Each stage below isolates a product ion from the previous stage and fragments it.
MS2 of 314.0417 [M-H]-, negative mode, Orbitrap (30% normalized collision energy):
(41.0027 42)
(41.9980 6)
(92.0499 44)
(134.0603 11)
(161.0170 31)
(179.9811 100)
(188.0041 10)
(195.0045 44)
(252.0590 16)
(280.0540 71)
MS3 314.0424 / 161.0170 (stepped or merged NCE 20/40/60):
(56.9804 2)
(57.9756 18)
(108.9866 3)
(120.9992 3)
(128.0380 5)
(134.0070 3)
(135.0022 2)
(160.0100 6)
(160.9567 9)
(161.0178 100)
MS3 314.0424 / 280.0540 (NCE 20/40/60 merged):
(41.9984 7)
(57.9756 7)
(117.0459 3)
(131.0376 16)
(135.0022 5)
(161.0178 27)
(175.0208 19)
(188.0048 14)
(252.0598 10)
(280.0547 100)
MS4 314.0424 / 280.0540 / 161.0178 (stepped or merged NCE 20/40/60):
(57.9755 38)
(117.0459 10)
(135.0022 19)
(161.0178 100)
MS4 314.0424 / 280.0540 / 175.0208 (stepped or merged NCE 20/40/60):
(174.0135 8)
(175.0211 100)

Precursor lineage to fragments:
C15H12N3OS2-, minus H2S gives C15H10N3OS-
Formula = C15H13N3OS2
Smiles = O=C(CSCc1ccc2nsnc2c1)Nc1ccccc1
